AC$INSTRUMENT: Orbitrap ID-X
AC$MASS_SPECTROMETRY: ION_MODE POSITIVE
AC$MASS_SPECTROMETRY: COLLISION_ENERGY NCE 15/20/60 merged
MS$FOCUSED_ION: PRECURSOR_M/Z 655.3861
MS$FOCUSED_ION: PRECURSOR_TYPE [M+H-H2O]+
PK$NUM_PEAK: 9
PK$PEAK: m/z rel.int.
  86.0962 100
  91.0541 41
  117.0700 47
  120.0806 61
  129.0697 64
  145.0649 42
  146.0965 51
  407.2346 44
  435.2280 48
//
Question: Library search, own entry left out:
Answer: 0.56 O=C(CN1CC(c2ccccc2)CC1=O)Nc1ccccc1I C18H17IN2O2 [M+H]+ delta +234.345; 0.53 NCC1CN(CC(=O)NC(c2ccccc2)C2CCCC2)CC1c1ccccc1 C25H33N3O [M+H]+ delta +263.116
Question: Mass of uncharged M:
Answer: 672.3887
Question: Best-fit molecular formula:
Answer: C39H52N4O6
Question: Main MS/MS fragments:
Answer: 435.2280 C26H31N2O4+; 407.2346 C25H31N2O3+; 146.0965 C10H12N+; 145.0649 C10H9O+; 129.0697 C10H9+; 120.0806 C8H10N+; 117.0700 C9H9+; 86.0962 C5H12N+
Question: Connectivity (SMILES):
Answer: CC(C)CC(NC(=O)C(Cc1ccccc1)CC(O)C(Cc1ccccc1)NC(=O)OC(C)(C)C)C(=O)NC(Cc1ccccc1)C(N)=O
